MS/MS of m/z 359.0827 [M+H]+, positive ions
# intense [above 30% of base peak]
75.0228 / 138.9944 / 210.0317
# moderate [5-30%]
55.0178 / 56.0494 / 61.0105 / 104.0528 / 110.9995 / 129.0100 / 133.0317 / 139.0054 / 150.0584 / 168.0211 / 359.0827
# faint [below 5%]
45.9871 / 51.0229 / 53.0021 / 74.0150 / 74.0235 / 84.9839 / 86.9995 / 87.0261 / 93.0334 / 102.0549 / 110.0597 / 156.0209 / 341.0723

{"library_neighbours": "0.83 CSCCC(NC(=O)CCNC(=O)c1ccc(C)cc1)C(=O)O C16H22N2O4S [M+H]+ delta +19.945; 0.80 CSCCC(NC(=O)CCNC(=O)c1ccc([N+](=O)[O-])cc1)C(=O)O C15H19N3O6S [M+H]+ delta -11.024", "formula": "C15H19ClN2O4S", "fragments": "210.0317 C10H9ClNO2+, 168.0211 C8H7ClNO+, 150.0584 C5H12NO2S+, 138.9944 C7H4ClO+, 104.0528 C4H10NS+, 75.0228 C6H3+, 61.0105 C2H5S+, 56.0494 C3H6N+", "smiles": "CSCCC(NC(=O)CCNC(=O)c1ccc(Cl)cc1)C(=O)O", "instrument": "Orbitrap ID-X, MSn scans merged into one pseudo-MS2", "collision_energy": "stepped or merged NCE 15/20/40/60"}
